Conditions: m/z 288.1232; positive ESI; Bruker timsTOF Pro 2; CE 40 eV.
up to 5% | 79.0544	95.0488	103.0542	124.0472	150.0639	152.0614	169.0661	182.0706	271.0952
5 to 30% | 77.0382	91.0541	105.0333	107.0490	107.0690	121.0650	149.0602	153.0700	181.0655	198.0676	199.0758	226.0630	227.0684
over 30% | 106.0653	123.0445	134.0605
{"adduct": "[M+H]+", "formula": "C16H17NO4", "smiles": "NC(=O)c1ccc(COc2ccccc2OCCO)cc1"}
